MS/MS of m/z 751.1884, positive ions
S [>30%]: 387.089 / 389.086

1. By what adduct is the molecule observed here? [2M+Na]+
2. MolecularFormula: C18H18ClFN2O3
3. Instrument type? Bruker timsTOF Pro 2
4. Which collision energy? 60 eV
5. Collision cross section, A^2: 251.0
